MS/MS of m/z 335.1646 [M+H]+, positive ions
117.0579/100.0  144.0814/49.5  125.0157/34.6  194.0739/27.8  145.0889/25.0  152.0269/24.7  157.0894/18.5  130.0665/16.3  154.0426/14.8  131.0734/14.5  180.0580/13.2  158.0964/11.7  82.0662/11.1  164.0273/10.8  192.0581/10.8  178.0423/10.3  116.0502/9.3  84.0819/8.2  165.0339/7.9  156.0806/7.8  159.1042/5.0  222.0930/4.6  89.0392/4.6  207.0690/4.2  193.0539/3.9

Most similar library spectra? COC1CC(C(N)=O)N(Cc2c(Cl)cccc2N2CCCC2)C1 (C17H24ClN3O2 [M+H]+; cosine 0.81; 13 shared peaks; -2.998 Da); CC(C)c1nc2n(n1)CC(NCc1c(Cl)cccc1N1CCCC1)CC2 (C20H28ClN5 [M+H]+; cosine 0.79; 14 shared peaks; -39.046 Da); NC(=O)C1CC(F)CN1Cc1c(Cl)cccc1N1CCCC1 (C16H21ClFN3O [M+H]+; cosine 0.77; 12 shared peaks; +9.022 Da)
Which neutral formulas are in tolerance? C17H23ClN4O (+3.8 ppm), C11H24F2N2O7 (+6.5 ppm), C15H27FN2OS2 (+7.3 ppm), C11H22N6O6 (-8.3 ppm); 46 CHNOPSFCl formulas within 10 ppm
State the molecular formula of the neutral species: C17H23ClN4O
Give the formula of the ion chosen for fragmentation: C17H24ClN4O+
Identify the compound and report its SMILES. C1CCN(Cc2nnc(CC)o2)CCN1c1cccc(Cl)c1C
Molecule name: 1-(3-chloro-2-methylphenyl)-4-[(5-ethyl-1,3,4-oxadiazol-2-yl)methyl]-1,4-diazepane
Instrument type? Bruker timsTOF Pro 2
CE: 60 eV
